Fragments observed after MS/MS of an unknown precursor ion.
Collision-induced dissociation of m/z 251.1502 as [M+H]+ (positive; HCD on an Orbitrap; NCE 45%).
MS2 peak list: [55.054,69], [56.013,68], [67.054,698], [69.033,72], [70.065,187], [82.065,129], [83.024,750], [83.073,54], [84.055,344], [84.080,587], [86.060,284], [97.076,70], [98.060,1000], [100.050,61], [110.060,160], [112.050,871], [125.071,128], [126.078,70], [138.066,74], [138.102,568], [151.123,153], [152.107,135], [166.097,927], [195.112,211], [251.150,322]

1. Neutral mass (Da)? 250.1430
2. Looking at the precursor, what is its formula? C12H19N4O2+
3. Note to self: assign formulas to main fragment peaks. 166.097 C8H12N3O+; 112.050 C4H6N3O+; 98.060 C5H8NO+; 83.024 C3H3N2O+; 67.054 C5H7+
4. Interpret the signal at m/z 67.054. C5H7+
5. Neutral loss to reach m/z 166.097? C4H7NO
6. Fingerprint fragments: 84.080 = tetrahydropyridinium (piperidine type), 70.065 = pyrrolinium (proline/pyrrolidine immonium)
7. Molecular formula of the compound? C12H18N4O2
8. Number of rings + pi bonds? 6
9. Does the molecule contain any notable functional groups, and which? lactam, aniline nitrogen, piperidine
10. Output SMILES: Cc1nnc(N2CCCC(N3CCCC3=O)C2)o1
